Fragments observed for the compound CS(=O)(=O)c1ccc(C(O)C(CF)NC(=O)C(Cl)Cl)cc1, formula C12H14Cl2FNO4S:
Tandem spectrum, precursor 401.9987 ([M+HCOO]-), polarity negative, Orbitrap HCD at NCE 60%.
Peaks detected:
* [41.9981, 5] (CNO-)
* [63.9619, 8] (O2S-)
* [78.9854, 56] (CH3O2S-)
* [82.9455, 13] (CHCl2-)
* [119.0496, 100]
* [121.0288, 3]
* [155.0165, 7] (C7H7O2S-)
* [168.9957, 17] (C7H5O3S-)
* [170.0035, 8]
* [185.0269, 28] (C8H9O3S-)
